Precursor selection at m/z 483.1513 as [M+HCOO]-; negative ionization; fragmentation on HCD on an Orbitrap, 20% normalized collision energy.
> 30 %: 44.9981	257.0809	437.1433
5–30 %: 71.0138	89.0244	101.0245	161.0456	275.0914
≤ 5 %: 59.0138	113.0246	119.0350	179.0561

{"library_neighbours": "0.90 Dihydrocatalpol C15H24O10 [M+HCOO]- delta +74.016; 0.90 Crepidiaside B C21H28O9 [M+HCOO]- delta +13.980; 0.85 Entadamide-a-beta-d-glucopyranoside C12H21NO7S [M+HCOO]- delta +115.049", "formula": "C21H26O10", "precursor_ion": "C22H27O12-", "fragments": "275.0914 C15H15O5-, 257.0809 C15H13O4-, 161.0456 C6H9O5-, 119.0350 C4H7O4-, 101.0245 C4H5O3-, 89.0244 C3H5O3-, 71.0138 C3H3O2-, 44.9981 CHO2-", "diagnostic_ions": "113.0246 = hexuronic-acid or hexose ring fragment, 59.0138 = acetate or sugar cross-ring ion", "np_class": "Polyketides; Chromanes", "name": "Monnieriside g", "smiles": "Cc1cc(=O)c2c(O)c3c(cc2o1)OC(C(C)(C)OC1OC(CO)C(O)C(O)C1O)C3"}
